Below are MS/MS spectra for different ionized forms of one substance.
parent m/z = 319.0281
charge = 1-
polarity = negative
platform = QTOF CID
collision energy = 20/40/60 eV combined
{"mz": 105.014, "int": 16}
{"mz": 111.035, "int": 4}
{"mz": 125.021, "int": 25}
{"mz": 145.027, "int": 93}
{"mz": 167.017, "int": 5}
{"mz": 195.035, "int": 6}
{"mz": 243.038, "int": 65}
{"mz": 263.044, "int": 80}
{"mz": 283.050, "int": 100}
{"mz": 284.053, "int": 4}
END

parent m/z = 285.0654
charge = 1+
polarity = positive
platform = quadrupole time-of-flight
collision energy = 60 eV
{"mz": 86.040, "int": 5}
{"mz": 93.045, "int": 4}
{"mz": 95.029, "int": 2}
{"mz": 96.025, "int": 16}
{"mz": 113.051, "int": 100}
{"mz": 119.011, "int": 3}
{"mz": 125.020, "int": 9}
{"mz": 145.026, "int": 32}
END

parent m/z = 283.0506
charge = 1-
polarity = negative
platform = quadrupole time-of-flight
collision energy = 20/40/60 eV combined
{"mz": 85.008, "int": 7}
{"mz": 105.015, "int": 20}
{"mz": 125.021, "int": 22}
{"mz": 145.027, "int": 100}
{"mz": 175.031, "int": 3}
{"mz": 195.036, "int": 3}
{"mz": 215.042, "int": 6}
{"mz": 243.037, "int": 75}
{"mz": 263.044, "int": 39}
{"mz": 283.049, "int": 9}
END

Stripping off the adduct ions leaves 284.0587 from 319.0281 as [M+Cl]-, 284.0581 from 285.0654 as [M+H]+, 284.0579 from 283.0506 as [M-H]-.
Formula: C13H8F4N2O
Fragments: from the [M+Cl]- precursor, 283.050 C13H7F4N2O-, 263.044 C13H6F3N2O-, 243.038 C13H5F2N2O-, 145.027 C7H4F3-, 125.021 C7H3F2-
Smiles: O=C(Cc1cc(F)c(F)cc1F)Nc1ccncc1F
